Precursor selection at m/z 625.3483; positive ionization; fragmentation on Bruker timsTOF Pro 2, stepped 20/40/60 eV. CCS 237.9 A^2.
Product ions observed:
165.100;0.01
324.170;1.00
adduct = [2M+Na]+
neutral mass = 301.1790
formula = C17H23N3O2
rdbe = 8
smiles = CC(=O)NC1CCCN(C(=O)NC2CC2c2ccccc2)C1
